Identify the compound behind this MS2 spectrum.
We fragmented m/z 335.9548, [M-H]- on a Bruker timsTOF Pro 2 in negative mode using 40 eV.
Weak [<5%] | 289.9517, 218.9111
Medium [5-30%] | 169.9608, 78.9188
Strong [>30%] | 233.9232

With [M-H]- as the ion type, we get M = 335.9548 + 1.0073 = 336.9621.
Elemental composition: C10H12BrNO5S, +0.4 ppm, RDBE 5.
Peak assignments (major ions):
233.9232 C6H5BrNO2S-, loss of C4H6O3
218.9111 C6H4BrO2S-, loss of C4H7NO3
78.9188 Br-, loss of C10H11NO5S; bromide
Fragments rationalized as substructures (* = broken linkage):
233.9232 *NS(=O)(=O)c1ccc(Br)cc1
218.9111 *S(=O)(=O)c1ccc(Br)cc1
Output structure CC(O)(CNS(=O)(=O)c1ccc(Br)cc1)C(=O)O, formula C10H12BrNO5S.
